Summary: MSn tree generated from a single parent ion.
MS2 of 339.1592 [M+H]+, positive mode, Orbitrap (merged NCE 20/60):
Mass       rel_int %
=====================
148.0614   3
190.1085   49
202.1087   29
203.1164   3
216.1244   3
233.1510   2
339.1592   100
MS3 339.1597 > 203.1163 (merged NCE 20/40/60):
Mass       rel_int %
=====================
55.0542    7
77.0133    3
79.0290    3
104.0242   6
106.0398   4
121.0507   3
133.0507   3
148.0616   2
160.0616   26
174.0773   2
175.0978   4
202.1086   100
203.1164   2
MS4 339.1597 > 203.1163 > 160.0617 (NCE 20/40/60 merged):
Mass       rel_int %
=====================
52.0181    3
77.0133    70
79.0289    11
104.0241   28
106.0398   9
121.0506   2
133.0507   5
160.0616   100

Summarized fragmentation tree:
C14H23N6O2S+ -(C4H10NO2S)-> C10H13N5+ -(C3H7)-> C7H6N5+
{"formula": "C14H22N6O2S", "smiles": "CCCS(=O)(=O)NCCn1ncc2c(N3CCCC3)ncnc21"}
